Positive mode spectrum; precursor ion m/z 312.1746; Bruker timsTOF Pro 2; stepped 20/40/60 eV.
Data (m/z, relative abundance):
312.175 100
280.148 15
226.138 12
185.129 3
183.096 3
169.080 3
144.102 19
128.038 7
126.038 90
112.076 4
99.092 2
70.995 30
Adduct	[M+H]+
Neutral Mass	311.1667
Fragments	280.148 C14H22N3OS+, 226.138 C11H20N3S+, 144.102 C7H14NO2+, 126.038 C6H8NS+, 112.076 C6H10NO+
Neutral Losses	CH4O (methanol) to 280.148
Formula	C15H25N3O2S
Smiles	C(c1csc(CC)n1)N1CCCN(C(=O)CCOC)CC1
Name	1-{4-[(2-ethyl-1,3-thiazol-4-yl)methyl]-1,4-diazepan-1-yl}-3-methoxypropan-1-one
